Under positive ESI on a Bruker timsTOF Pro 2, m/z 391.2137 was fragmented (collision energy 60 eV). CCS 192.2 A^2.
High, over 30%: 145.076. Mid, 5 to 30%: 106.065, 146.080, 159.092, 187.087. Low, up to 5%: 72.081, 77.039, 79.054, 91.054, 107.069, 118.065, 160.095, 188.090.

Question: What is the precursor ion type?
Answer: [M+H]+
Question: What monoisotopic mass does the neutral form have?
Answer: 390.2056
Question: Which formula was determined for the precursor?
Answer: C23H27N4O2+
Question: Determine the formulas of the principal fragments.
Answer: 187.087 C11H11N2O+; 159.092 C10H11N2+; 145.076 C9H9N2+
Question: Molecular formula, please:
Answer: C23H26N4O2
Question: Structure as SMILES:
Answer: CCN(C(=O)CCc1nc2c(C)cccc2[nH]1)C1CCN(c2ccccc2)C1=O
